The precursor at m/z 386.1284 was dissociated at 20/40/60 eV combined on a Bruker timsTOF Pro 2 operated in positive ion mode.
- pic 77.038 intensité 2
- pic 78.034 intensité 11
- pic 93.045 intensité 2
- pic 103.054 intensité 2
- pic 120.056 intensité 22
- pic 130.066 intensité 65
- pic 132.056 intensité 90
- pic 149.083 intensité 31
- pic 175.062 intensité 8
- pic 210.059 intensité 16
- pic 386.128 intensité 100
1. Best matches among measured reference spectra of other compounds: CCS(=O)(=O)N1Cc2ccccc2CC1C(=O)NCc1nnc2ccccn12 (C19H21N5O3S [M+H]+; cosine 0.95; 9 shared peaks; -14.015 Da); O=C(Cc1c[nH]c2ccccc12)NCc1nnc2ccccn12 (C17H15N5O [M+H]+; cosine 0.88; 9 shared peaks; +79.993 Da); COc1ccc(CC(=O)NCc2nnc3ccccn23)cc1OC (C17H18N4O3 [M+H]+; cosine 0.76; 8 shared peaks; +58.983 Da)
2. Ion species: [M+H]+
3. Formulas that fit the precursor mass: C18H19N5O3S (+0.7 ppm), C14H22ClF2N3O5 (-1.2 ppm), C18H17ClFN7 (-1.8 ppm), C17H23NO7S (+4.2 ppm), C17H18F3N3O4 (-9.9 ppm); 124 CHNOPSFCl formulas within 10 ppm
4. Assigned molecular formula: C18H19N5O3S
5. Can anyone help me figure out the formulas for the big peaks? 149.083 C7H9N4+; 132.056 C7H6N3+; 130.066 C9H8N+
6. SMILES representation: CS(=O)(=O)N1Cc2ccccc2CC1C(=O)NCc1nnc2ccccn12
